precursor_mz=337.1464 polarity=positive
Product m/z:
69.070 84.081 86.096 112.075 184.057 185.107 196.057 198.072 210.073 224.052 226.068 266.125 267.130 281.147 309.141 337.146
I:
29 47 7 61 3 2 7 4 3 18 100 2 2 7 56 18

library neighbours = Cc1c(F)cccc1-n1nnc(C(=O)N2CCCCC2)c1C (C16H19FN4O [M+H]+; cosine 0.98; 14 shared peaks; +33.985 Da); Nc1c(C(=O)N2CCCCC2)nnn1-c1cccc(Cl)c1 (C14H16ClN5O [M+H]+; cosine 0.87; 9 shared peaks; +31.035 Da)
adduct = [M+H]+
candidate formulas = C8H22F2N6O4S (0.0 ppm), C16H18F2N4O2 (-2.0 ppm), C9H15F3N10O (+2.6 ppm), C19H25FS2 (+2.8 ppm), C10H24Cl2F2N6 (-4.9 ppm); 30 CHNOPSFCl formulas within 5 ppm
formula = C16H18F2N4O2
precursor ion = C16H19F2N4O2+
fragments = 112.075 C6H10NO+; 86.096 C5H12N+; 84.081 C5H10N+; 69.070 C5H9+
smiles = O=C(c1nnn(-c2ccc(OC(F)F)cc2)c1C)N1CCCCC1
name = [1-[4-(difluoromethoxy)phenyl]-5-methyltriazol-4-yl]-piperidin-1-ylmethanone
instrument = Orbitrap ID-X
collision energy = NCE 20
